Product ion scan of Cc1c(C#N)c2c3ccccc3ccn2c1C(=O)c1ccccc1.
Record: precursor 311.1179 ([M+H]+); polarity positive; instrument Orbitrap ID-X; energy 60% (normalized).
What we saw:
77.0381 154
95.0488 698
105.0331 999
105.0445 222
205.0758 294
